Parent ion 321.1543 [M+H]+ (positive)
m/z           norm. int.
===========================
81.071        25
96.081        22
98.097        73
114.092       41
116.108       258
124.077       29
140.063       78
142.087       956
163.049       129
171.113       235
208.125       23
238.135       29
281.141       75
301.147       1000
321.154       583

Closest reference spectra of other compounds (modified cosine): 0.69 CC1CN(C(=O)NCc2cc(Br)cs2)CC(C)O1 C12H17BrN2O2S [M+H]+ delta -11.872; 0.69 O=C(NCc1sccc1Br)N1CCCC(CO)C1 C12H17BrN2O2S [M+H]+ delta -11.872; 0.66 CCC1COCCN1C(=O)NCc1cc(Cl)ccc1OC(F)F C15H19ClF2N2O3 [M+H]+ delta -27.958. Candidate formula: C13H19F3N4O2. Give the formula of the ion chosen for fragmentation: C13H20F3N4O2+. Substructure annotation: alcohol; urea; pyrrolidine; pyrazole; trifluoromethyl. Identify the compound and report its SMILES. CC1CN(C(=O)NCc2cn(C)nc2C(F)(F)F)CC1CO. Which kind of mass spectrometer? Bruker timsTOF Pro 2. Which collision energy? 20 eV. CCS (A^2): 170.5.
